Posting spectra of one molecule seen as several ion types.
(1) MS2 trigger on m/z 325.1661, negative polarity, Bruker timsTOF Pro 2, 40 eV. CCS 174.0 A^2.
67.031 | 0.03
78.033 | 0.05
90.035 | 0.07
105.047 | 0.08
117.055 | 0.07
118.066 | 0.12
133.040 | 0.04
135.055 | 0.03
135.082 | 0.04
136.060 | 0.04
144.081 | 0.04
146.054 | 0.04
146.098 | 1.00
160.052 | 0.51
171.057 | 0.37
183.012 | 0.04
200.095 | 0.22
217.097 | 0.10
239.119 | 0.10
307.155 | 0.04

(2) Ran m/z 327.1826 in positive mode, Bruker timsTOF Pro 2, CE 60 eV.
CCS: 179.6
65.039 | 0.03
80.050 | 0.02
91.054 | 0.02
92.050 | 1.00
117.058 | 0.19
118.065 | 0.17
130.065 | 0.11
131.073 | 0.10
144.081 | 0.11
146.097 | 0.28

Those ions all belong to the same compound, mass 326.1734 from 325.1661 as [M-H]-; 326.1753 from 327.1826 as [M+H]+.
Q: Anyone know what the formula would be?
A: C18H22N4O2
Q: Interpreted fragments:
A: from the [M-H]- precursor, 200.095 C12H12N2O-, 171.057 C10H7N2O-, 160.052 C8H6N3O-, 146.098 C10H12N-, 118.066 C8H8N-
Q: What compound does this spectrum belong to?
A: N-[(1S,2R,3R)-3-hydroxy-2-(1H-pyrazol-1-yl)cyclobutyl]-1-(pyridin-3-yl)cyclopentane-1-carboxamide
Q: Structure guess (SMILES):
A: O=C(NC1CC(O)C1n1cccn1)C1(c2cccnc2)CCCC1
